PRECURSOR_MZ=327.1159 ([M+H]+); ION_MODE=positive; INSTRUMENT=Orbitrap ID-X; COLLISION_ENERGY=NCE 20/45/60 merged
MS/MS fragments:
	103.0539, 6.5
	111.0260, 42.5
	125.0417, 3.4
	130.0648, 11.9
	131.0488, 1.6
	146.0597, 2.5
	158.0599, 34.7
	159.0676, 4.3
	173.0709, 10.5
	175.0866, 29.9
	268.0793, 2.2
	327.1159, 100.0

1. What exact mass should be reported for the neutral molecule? 326.1089
2. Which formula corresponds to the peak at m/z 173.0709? C10H9N2O+
3. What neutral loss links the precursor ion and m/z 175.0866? C8H8OS
4. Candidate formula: C18H18N2O2S
5. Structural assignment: Cc1ccsc1CCC(=O)NCc1cncc(-c2ccoc2)c1
